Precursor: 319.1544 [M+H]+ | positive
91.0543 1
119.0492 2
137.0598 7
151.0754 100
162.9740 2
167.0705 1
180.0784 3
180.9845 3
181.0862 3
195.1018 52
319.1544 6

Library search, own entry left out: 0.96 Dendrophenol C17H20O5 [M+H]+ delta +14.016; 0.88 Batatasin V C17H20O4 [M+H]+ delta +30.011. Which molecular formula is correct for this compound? C18H22O5. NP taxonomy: Shikimates and Phenylpropanoids; Stilbenoids. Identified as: Erianin. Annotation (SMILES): COc1ccc(CCc2cc(OC)c(OC)c(OC)c2)cc1O. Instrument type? Orbitrap ID-X. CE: NCE 20.
